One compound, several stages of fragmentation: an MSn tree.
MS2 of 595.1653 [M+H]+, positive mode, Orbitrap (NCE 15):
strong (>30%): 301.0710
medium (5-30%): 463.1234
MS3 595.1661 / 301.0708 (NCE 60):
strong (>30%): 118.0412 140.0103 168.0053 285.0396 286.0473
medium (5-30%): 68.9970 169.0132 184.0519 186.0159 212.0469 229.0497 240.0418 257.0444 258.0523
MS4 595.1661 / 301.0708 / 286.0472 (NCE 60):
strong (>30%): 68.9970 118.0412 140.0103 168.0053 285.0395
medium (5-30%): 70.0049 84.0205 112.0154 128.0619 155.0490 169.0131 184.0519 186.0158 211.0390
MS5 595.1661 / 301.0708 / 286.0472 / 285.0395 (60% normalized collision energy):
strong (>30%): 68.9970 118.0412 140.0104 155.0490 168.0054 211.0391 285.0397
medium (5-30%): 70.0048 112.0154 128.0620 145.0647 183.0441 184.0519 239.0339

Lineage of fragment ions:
C27H31O15+, minus C11H18O9 gives C16H13O6+, minus CH3 gives C15H10O6+, minus H gives C15H9O6+
{"formula": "C27H30O15", "name": "Tectorigenin 7-O-xylosylglucoside", "smiles": "COc1c(OC2OC(COC3OCC(O)C(O)C3O)C(O)C(O)C2O)cc2occ(-c3ccc(O)cc3)c(=O)c2c1O"}
